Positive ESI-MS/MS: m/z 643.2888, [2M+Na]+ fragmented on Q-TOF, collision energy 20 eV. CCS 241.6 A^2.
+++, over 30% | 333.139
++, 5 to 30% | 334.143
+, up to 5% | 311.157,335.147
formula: C16H20F2N2O2
